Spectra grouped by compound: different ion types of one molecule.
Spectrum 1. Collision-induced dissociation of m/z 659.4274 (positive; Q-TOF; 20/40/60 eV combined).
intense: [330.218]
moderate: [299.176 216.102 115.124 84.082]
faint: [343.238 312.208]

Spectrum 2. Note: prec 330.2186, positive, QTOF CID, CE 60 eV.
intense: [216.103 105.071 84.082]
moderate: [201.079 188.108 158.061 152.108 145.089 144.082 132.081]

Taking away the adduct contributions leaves 329.2101 from 659.4274 as [2M+H]+, 329.2113 from 330.2186 as [M+H]+.
Q: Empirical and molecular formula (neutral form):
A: C19H27N3O2
Q: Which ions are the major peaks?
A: from the [2M+H]+ precursor, 330.218 C19H28N3O2+, 299.176 C18H23N2O2+, 216.102 C13H14NO2+, 115.124 C6H15N2+, 84.082 C5H10N+
Q: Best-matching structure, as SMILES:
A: CNCC1CCCN1C(=O)C1CCN(c2ccc(C)c(C)c2)C1=O
